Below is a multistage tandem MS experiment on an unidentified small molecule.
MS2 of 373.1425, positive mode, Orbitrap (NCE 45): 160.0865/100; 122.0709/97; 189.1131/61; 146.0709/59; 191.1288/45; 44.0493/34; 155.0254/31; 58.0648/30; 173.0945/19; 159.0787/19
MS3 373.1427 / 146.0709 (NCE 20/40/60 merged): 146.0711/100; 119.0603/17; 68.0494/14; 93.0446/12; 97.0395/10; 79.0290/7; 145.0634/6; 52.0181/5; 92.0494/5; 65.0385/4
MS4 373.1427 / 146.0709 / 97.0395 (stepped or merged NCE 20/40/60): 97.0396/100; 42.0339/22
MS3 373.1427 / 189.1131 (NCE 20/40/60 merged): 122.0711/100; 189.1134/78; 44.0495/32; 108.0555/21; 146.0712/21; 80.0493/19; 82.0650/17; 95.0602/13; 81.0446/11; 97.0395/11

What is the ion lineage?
C19H22ClN4O2+, minus C11H14ClNO2 gives C8H8N3+
C19H22ClN4O2+, minus C9H9ClO2 gives C10H13N4+
{"adduct": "[M+H]+", "formula": "C19H21ClN4O2", "smiles": "Cc1cc(OCC(=O)N2CC3CN(c4ncccn4)CC3C2)ccc1Cl"}
